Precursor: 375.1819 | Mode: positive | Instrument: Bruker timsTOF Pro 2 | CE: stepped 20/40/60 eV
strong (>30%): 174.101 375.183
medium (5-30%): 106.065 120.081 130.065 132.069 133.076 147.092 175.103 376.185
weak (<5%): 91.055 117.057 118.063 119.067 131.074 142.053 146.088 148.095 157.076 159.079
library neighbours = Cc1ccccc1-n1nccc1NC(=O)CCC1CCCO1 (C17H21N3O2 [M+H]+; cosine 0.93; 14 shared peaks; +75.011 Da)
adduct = [M+H]+
formula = C22H22N4O2
fragments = 147.092 C9H11N2+, 133.076 C8H9N2+, 132.069 C8H8N2+
smiles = Cc1ccccc1-n1nccc1NC(=O)Cc1ccc(N2CCCC2=O)cc1
